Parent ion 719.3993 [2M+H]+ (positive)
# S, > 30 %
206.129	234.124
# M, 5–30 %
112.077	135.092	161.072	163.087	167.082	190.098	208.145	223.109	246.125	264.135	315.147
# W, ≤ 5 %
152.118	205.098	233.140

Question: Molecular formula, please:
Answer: C18H25N5O3
Question: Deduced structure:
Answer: CCc1onc(C)c1NC(=O)C1CC(=O)N(CC)C1c1cnn(C)c1C
Question: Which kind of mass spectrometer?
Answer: Bruker timsTOF Pro 2
Question: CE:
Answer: 60 eV
Question: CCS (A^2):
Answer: 261.8
